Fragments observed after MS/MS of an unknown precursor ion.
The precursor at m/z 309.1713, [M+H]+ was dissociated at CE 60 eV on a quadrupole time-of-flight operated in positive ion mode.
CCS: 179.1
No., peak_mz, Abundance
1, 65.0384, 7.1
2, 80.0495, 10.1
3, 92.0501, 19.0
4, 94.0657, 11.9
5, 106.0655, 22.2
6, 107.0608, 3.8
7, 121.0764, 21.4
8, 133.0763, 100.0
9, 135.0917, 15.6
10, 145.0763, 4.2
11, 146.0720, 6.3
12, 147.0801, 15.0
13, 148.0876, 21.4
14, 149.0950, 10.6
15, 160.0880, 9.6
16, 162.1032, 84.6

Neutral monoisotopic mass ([M+H]+): 309.1713 - 1.0073 = 308.1640 Da
Accurate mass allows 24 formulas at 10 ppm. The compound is C18H20N4O (+1.0 ppm, 11 rings plus double bonds).
Reading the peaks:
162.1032 C9H12N3+, loss of C9H9NO
160.0880 C9H10N3+, loss of C9H11NO
148.0876 C8H10N3+, loss of C10H11NO
135.0917 C8H11N2+, loss of C10H10N2O
133.0763 C8H9N2+, loss of C10H12N2O
121.0764 C7H9N2+, loss of C11H12N2O
106.0655 C7H8N+, loss of C11H13N3O
92.0501 C6H6N+, loss of C12H15N3O
80.0495 C5H6N+, loss of C13H15N3O
Fragment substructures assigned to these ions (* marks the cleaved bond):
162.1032 *CN1CCc2cnc(C)nc2C1
160.0880 *CN1CCc2cnc(C)nc2C1
148.0876 *N1CCc2cnc(C)nc2C1
135.0917 *CCc1cnc(C)nc1C*
Output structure Cc1ncc2c(n1)CN(CC(=O)N1CCc3ccccc31)CC2, formula C18H20N4O.
